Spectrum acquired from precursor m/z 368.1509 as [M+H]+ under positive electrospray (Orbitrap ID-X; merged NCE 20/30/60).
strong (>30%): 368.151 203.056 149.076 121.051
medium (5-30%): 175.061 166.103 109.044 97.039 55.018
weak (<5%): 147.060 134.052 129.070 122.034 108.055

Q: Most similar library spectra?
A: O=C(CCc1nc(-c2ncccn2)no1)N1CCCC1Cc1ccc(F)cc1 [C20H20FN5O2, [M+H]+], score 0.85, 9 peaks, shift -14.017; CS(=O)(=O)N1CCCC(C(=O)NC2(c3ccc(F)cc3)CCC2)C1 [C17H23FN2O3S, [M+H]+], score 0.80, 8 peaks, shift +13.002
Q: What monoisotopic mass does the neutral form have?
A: 367.1445
Q: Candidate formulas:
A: C22H17N5O (+0.9 ppm), C19H26FNOS2 (-1.0 ppm), C13H25F4NO4S (-1.1 ppm), C19H18FN5O2 (-2.3 ppm), C14H27ClN3O4P (+2.3 ppm); 41 CHNOPSFCl formulas within 5 ppm
Q: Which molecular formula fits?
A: C19H18FN5O2
Q: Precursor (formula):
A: C19H19FN5O2+
Q: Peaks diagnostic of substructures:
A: 109.044 = fluorobenzyl
Q: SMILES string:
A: O=C(CCc1nc(-c2ncccn2)no1)N1CCCC1c1cccc(F)c1
